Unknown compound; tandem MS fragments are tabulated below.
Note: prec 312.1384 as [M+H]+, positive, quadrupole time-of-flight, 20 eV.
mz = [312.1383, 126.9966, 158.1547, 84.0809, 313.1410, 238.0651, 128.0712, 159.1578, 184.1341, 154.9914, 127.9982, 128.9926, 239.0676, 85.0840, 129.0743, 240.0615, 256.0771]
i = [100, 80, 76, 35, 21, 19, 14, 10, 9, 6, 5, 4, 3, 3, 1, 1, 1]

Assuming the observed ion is [M+H]+, M is 312.1384 - 1.0073 = 311.1311 Da.
Tolerance 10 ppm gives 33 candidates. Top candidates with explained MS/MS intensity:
C14H21N3O3S +2.4 ppm, 83%
C13H23ClFNO4 +3.7 ppm, 83%
C9H19F2N7OS -9.2 ppm, 70%
Candidate C14H21N3O3S preferred (+2.4 ppm, RDBE 6); candidates such as C13H23ClFNO4 achieve the same coverage only with more heteroatom kinds.
Consistent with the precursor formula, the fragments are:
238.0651 C10H12N3O2S+, loss of C4H10O
184.1341 C10H18NO2+, loss of C4H4N2OS
158.1547 C9H20NO+, loss of C5H2N2O2S
154.9914 C5H3N2O2S+, loss of C9H19NO
128.0712 C6H10NO2+, loss of C8H12N2OS
126.9966 C4H3N2OS+, loss of C10H19NO2
84.0809 C5H10N+, loss of C9H12N2O3S; tetrahydropyridinium (piperidine type)
Verdict: CC(C)COC1CCN(C(=O)C(=O)Nc2nccs2)CC1 (formula C14H21N3O3S).
